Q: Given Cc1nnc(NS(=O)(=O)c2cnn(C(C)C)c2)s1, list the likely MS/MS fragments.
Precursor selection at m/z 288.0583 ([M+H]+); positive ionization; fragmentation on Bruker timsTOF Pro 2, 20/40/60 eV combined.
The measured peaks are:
83.025	70
111.093	56
130.992	893
173.039	999
177.975	36
246.012	71
288.059	608
